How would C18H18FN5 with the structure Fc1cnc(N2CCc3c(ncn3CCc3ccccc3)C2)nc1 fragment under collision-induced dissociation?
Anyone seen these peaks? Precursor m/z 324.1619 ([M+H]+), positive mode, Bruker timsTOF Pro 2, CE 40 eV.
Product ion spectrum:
(105.070, 100)
(126.047, 24)
(199.124, 20)
(79.054, 9)
(103.055, 8)
(324.162, 7)
(77.038, 6)
(95.061, 6)
